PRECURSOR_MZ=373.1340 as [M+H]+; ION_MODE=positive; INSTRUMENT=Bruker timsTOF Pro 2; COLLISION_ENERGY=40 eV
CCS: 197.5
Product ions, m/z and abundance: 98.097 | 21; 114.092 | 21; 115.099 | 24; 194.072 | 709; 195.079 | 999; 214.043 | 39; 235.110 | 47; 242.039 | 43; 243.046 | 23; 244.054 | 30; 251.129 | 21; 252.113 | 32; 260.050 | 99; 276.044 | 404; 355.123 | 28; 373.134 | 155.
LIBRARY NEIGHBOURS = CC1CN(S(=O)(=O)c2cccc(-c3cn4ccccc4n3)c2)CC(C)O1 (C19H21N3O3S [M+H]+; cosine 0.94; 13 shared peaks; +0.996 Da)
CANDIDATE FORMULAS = C18H20N4O3S (+3.0 ppm), C15H24N4O3S2 (-6.1 ppm), C13H18F2N8OS (-6.7 ppm), C17H19F3N2O4 (-8.0 ppm), C18H17FN4O4 (+9.0 ppm); 113 CHNOPSFCl formulas within 10 ppm
FORMULA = C18H20N4O3S
RDBE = 11
GROUPS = sulfonamide, benzene ring, morpholine, imidazole, pyrimidine
SMILES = CC1CN(S(=O)(=O)c2cccc(-c3cn4cccnc4n3)c2)CC(C)O1
NAME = 2-{3-[(2,6-dimethyl-4-morpholinyl)sulfonyl]phenyl}imidazo[1,2-a]pyrimidine
